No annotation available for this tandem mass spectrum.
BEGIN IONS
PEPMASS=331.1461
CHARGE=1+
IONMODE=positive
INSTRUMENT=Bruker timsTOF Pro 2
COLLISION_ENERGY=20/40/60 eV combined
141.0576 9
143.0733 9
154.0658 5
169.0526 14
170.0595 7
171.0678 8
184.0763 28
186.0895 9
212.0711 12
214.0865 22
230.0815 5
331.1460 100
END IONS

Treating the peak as [M+H]+ leaves a neutral of 331.1461 - 1.0073 = 330.1388 Da.
Accurate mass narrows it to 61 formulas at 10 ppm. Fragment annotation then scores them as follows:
C18H19FN2O3 +2.6 ppm, 100%
C14H18N8S +4.0 ppm, 96%
C12H20FN6O2P +5.7 ppm, 100%
C21H18N2O2 +6.0 ppm, 96%
Equal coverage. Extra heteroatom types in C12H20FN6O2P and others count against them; C18H19FN2O3 stands (+2.6 ppm, RDBE 10).
Going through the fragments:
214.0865 C13H12NO2+, loss of C5H8FNO
212.0711 C13H10NO2+, loss of C5H10FNO
184.0763 C12H10NO+, loss of C6H10FNO2
171.0678 C11H9NO+, loss of C7H11FNO2
169.0526 C11H7NO+, loss of C7H13FNO2
143.0733 C10H9N+, loss of C8H11FNO3
141.0576 C10H7N+, loss of C8H13FNO3
ID: COc1ccc(-c2cncc(C(=O)N3CC(F)CC3CO)c2)cc1  FORMULA: C18H19FN2O3
